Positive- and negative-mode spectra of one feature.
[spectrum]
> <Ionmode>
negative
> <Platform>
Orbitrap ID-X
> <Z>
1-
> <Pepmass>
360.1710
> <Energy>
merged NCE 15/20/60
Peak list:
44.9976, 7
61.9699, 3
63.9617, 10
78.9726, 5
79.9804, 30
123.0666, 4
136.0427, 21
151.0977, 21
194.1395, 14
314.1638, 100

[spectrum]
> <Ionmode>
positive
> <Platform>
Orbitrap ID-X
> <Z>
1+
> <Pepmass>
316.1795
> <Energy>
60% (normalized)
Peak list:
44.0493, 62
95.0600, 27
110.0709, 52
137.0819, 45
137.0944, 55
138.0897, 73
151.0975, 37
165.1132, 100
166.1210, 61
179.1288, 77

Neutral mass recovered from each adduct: 315.1728 from 360.1710 as [M+HCOO]-, 315.1722 from 316.1795 as [M+H]+.
Determine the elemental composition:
C13H25N5O2S
Which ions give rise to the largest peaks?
from the [M+H]+ precursor, 179.1288 C9H15N4+, 166.1210 C8H14N4+, 165.1132 C8H13N4+, 138.0897 C6H10N4+, 44.0493 C2H6N+
SMILES:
CCCCS(=O)(=O)NCCNc1cc(NCC)nc(C)n1
